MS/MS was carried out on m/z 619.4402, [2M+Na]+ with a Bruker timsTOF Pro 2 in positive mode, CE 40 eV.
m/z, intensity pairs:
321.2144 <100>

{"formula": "C16H30N2O3", "fragments": "321.2144 C16H30N2NaO3+", "rdbe": "3"}
